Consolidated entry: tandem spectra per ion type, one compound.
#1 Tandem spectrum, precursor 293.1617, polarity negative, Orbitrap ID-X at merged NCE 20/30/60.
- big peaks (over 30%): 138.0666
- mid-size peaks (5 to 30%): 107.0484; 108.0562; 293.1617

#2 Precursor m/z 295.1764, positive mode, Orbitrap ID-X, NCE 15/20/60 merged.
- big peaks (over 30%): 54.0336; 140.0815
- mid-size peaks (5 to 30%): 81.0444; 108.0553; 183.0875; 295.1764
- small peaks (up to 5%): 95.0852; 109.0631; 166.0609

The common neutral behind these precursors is 294.1690 from 293.1617 as [M-H]-; 294.1691 from 295.1764 as [M+H]+.
FORMULA	C14H22N4O3
FRAGMENTS	from the [M-H]- precursor, 138.0666 C6H8N3O-, 108.0562 C5H6N3-, 107.0484 C5H5N3-
SMILES	C1COC(C)(C)CC1NC(=O)Nc1cc(COC)ncn1
